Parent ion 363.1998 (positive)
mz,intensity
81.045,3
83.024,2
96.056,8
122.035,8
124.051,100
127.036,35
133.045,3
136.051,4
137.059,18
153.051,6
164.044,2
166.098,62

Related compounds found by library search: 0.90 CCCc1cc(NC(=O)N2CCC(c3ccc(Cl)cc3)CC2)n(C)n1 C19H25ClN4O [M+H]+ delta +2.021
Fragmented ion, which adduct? [M+H]+
Neutral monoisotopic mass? 362.1918
Suggest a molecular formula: C19H24F2N4O
Which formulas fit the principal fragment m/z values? 166.098 C8H12N3O+, 137.059 C6H7N3O+, 127.036 C7H5F2+, 124.051 C5H6N3O+, 122.035 C5H4N3O+
Ring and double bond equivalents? 9
Structure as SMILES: CCCc1cc(NC(=O)N2CCCC(c3cc(F)ccc3F)C2)n(C)n1
MS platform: Bruker timsTOF Pro 2
Energy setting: 60 eV
Collision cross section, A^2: 191.1
